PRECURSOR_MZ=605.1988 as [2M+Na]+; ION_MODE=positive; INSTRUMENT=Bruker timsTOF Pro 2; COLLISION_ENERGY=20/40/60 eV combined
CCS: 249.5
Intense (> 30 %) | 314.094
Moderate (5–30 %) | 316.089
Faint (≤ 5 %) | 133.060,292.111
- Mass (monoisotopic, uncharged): 291.1041
- From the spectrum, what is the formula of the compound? C14H17N3O2S
- Top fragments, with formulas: 314.094 C14H17N3NaO2S+
- Ring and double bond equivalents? 8
